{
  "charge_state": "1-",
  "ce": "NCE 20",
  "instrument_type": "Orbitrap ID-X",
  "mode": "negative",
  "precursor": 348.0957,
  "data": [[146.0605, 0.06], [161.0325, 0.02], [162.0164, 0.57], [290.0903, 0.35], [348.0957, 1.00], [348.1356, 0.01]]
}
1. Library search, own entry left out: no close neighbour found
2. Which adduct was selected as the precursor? [M-H]-
3. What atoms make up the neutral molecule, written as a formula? C17H14F3N3O2
4. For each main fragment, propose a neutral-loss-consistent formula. 290.0903 C15H11F3N3-; 146.0605 C9H8NO-
5. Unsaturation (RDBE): 11
6. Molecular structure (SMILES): Cn1ccc2c(OCC(=O)Nc3ccc(C(F)(F)F)nc3)cccc21
7. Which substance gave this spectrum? EiM08-38345
